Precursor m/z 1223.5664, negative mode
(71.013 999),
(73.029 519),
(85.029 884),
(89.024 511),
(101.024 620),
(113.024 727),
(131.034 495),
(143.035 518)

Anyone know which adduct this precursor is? [M-H]-
Assigned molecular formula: C57H92O28
Motif-indicating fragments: 113.024 = hexuronic-acid or hexose ring fragment
Biosynthetic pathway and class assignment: Terpenoids; Triterpenoids
Write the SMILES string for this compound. CC1OC(OC2C(OC(=O)C34CCC(C)(C)CC3C3=CCC5C6(C)CC(O)C(OC7OC(CO)C(O)C(O)C7O)C(CO)(CO)C6CCC5(C)C3(C)CC4O)OCC(O)C2O)C(O)C(O)C1OC1OCC(O)C(OC2OCC(O)(CO)C2O)C1O
Name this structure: Platycodin D
Q: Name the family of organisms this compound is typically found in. Campanulaceae
Which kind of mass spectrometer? Orbitrap ID-X
Which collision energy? NCE 60%
